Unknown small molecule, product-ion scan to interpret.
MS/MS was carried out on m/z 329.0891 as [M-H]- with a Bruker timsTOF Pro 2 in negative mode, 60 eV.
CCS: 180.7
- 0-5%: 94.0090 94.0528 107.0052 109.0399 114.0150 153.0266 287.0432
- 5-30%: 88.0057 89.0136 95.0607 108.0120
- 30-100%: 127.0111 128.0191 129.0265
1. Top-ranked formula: C13H16F2N4O2S
2. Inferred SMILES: c1(S(=O)(=O)Nc2cc(F)nc(F)c2)c(C)nn(C(C)C)c1C
